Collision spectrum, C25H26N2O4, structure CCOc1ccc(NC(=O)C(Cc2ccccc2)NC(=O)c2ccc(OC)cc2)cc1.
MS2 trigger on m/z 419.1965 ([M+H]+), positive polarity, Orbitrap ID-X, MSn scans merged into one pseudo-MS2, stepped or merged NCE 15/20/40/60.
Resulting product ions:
282.1122 [43.7] [C17H16NO3+] 254.1171 [31.0] [C16H16NO2+] 135.0439 [100.0] [C8H7O2+] 125.0596 [8.2] 107.0491 [3.3] [C7H7O+] 105.0447 [3.7] 95.0491 [10.7] [C6H7O+] 92.0256 [17.8] [C6H4O+] 79.0542 [2.3] [C6H7+] 77.0385 [20.1] [C6H5+] 64.0307 [5.9] [C5H4+] 63.0229 [2.9] [C5H3+] 51.0229 [6.1]
